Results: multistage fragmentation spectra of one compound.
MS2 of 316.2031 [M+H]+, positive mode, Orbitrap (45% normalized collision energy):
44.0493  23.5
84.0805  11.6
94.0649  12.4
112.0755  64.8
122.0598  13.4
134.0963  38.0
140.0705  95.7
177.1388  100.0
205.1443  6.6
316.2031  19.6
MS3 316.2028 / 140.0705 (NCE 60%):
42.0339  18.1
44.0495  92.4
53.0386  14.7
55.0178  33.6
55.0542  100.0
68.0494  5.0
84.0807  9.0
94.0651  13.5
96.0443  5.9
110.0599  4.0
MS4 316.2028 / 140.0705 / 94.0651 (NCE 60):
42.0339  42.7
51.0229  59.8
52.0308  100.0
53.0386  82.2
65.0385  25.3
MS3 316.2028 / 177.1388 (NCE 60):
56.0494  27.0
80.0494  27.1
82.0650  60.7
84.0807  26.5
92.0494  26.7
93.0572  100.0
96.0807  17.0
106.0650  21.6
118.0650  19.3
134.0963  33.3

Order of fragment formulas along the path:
C18H26N3O2+, minus C11H16N2 gives C7H10NO2+, minus CH2O2 gives C6H8N+
C18H26N3O2+, minus C7H9NO2 gives C11H17N2+
Formula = C18H25N3O2
Smiles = CN1CCC(C(=O)N2CCC(Cc3cccnc3)CC2)CC1=O
